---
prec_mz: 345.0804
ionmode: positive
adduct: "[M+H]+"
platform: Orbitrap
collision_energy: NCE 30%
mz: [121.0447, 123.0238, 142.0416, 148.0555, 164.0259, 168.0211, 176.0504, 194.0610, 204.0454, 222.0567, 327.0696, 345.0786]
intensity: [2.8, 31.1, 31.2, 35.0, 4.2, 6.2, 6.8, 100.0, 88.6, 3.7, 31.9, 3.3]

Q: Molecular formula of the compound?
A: C18H14ClFN2O2
Q: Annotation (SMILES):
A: Cc1c(Cl)cccc1NC(=O)Cc1cc(-c2ccc(F)cc2)on1
